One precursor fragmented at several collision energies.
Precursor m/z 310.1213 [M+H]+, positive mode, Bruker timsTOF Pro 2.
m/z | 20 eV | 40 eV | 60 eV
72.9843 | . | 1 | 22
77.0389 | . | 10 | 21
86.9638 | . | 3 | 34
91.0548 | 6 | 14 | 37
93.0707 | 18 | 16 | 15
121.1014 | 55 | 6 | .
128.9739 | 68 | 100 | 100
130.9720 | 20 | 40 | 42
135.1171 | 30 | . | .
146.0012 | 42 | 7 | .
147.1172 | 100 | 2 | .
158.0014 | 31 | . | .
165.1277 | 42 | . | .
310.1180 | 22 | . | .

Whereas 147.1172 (C11H15+) is the most intense fragment under gentle conditions, 128.9739 (C5H2ClO2+) prevails under harsh ones.
{"fragments": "165.1277 C11H17O+; 158.0014 C6H5ClNO2+; 147.1172 C11H15+; 146.0012 C5H5ClNO2+; 135.1171 C10H15+; 128.9739 C5H2ClO2+; 121.1014 C9H13+; 93.0707 C7H9+", "formula": "C16H20ClNO3", "smiles": "C1CC(C2N(C(=O)c3ccoc3Cl)CC23CCC3)CCO1"}
